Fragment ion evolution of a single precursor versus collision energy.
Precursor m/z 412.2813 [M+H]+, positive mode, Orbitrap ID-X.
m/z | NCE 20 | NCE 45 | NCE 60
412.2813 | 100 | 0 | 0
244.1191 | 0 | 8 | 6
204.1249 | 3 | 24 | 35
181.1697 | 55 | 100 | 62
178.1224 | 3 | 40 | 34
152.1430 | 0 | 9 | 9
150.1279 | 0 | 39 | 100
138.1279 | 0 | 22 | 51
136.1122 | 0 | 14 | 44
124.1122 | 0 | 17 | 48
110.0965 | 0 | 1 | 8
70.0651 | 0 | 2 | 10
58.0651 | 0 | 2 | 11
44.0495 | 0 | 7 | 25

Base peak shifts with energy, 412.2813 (C22H34N7O+) first, then 150.1279 (C10H16N+) at the top of the ramp.
1. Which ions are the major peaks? 204.1249 C10H14N5+, 181.1697 C11H21N2+, 178.1224 C11H16NO+, 150.1279 C10H16N+, 138.1279 C9H16N+, 136.1122 C9H14N+, 124.1122 C8H14N+, 70.0651 C4H8N+
2. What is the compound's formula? C22H33N7O
3. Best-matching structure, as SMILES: c1(NC(=O)CN2CCCC3(CCN(C)CC3)C2)cc(C)nn1-c1nc(C)cc(C)n1
